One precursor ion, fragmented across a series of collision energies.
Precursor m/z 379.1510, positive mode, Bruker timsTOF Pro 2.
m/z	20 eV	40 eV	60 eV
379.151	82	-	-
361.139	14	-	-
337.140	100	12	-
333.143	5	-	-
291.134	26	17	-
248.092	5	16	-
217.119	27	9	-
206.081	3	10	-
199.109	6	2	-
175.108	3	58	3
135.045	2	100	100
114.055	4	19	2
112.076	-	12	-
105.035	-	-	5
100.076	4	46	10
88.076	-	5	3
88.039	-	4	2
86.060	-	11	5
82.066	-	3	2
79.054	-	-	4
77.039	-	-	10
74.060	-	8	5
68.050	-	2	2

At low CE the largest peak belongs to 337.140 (C16H21N2O6+); by high CE, 135.045 (C8H7O2+) is largest.
Question: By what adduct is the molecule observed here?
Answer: [M+H]+
Question: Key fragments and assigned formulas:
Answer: 361.139 C18H21N2O6+, 337.140 C16H21N2O6+, 291.134 C15H19N2O4+, 248.092 C13H14NO4+, 217.119 C9H17N2O4+, 175.108 C7H15N2O3+, 135.045 C8H7O2+, 114.055 C5H8NO2+
Question: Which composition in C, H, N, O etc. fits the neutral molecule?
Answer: C18H22N2O7
Question: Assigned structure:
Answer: CC(=O)N(CC(=O)O)CC1CN(C(=O)Cc2ccc3c(c2)OCO3)CCO1
